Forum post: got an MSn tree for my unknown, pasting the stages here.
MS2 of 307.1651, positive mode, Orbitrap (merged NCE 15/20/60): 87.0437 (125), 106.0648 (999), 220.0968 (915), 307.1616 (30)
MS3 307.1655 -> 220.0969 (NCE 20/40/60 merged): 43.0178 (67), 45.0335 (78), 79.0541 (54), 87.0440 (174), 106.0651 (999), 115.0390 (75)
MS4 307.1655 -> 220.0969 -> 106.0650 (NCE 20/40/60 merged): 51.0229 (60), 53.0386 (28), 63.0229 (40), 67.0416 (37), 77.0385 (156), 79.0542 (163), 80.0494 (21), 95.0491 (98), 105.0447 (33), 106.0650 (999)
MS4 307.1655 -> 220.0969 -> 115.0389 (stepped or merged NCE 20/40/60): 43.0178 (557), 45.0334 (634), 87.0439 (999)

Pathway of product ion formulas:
C16H23N2O4+ -(C4H9NO)-> C12H14NO3+ -(C5H6O3)-> C7H8N+
C16H23N2O4+ -(C4H9NO)-> C12H14NO3+ -(C7H7N)-> C5H7O3+
Ion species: [M+H]+. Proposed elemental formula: C16H22N2O4. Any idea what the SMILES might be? O=C(O)CCCC(=O)Nc1ccc(CN2CCOCC2)cc1.
